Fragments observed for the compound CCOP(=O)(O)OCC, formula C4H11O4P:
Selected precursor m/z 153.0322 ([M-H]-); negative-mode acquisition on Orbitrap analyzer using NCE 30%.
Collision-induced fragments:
Major [>30%]: [78.9586 [O3P-]]
Moderate [5-30%]: [125.0004 [C2H6O4P-]]
